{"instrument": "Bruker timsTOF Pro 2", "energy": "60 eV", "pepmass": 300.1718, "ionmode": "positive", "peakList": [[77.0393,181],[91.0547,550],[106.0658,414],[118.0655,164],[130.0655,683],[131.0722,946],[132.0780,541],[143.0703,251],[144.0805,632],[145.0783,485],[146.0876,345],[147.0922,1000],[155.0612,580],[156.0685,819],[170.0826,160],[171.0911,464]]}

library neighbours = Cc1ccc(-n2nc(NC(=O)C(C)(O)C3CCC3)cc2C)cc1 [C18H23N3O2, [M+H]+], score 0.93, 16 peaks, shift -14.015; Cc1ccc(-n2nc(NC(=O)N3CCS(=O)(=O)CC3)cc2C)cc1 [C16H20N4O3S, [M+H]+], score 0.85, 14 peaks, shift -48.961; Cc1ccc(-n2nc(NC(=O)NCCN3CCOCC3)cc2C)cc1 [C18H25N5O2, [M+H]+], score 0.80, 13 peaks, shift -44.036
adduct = [M+H]+
candidate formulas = C14H22FN3O3 (0.0 ppm), C15H26NO3P (-1.7 ppm), C9H23ClFN7O (+2.9 ppm), C17H21N3O2 (+3.8 ppm), C12H27FNO4P (-5.5 ppm); 22 CHNOPSFCl formulas within 10 ppm
formula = C17H21N3O2
fragments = 156.0685 C10H8N2+, 155.0612 C10H7N2+, 91.0547 C7H7+
diagnostic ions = 77.0393 = phenyl
smiles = Cc1ccc(-n2nc(NC(=O)C3CCCOC3)cc2C)cc1
name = N-[5-methyl-1-(4-methylphenyl)-1H-pyrazol-3-yl]oxane-3-carboxamide
